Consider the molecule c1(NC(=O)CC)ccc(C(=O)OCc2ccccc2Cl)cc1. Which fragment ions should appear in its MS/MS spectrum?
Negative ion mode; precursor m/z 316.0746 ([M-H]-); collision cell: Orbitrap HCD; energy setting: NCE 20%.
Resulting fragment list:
High [>30%]: 316.0746 [C17H15ClNO3-] | Mid [5-30%]: 147.0685 [C9H9NO-]; 191.0583 [C10H9NO3-] | Low [<5%]: 122.0244; 162.0191 [C8H4NO3-]
